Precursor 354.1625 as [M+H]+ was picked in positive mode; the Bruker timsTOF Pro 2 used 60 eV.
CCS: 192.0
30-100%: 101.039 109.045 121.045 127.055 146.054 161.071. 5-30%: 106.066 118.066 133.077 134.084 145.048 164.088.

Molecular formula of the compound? C20H20FN3O2
Structure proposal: O=C1CCc2ccc(NC(C(=O)NC3CC3)c3ccc(F)cc3)cc2N1
